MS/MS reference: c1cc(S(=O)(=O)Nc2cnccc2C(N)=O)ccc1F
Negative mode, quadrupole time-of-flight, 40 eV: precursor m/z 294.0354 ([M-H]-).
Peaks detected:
91.030 -- 75 C5H3N2-; 92.038 -- 412 C5H4N2-; 93.046 -- 859 C5H5N2-; 95.030 -- 47 C6H4F-; 111.025 -- 69; 117.033 -- 30; 118.039 -- 37; 156.000 -- 103 C5H4N2O2S-; 158.992 -- 119 C6H4FO2S-; 160.057 -- 84
174.003 -- 44 C6H5FNO2S-; 185.052 -- 659; 187.068 -- 514; 249.014 -- 53 C11H6FN2O2S-; 251.031 -- 999 C11H8FN2O2S-; 276.026 -- 196 C12H7FN3O2S-; 294.037 -- 81 C12H9FN3O3S-
